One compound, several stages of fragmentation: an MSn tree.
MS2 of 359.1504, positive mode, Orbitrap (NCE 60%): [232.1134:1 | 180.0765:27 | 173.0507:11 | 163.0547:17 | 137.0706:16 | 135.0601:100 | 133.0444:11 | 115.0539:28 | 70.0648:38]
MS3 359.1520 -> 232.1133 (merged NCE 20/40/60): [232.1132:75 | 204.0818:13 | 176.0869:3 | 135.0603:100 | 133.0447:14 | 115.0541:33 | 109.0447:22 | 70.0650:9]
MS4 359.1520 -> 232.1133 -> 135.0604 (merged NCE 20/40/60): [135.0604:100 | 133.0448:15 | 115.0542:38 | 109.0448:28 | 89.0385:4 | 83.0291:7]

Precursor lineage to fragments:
C18H20FN4O3+ -(C4H5N3O2)-> C14H15FNO+ -(C5H7NO)-> C9H8F+
Q: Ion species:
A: [M+H]+
Q: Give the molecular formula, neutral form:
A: C18H19FN4O3
Q: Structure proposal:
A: O=C(CC=Cc1ccccc1F)NC1CCN(c2cc(=O)[nH]c(=O)[nH]2)C1
Q: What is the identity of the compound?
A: N-[(3S)-1-(2,6-dioxo-1,2,3,6-tetrahydropyrimidin-4-yl)pyrrolidin-3-yl]-4-(2-fluorophenyl)but-3-enamide
